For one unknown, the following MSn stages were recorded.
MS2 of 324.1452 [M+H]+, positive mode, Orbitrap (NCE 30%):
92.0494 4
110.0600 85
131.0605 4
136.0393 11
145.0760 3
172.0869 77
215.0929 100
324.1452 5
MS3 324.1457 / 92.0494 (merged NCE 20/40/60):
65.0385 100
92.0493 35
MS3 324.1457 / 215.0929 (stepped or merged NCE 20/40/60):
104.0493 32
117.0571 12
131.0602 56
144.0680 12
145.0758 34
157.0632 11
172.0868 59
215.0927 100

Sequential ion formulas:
C17H18N5O2+, minus C11H12N4O2 gives C6H6N+
C17H18N5O2+, minus C6H7NO gives C11H11N4O+
Predicted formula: C17H17N5O2
Inferred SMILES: Cn1cc(-c2ncccc2CNC(=O)OCc2ccccn2)cn1
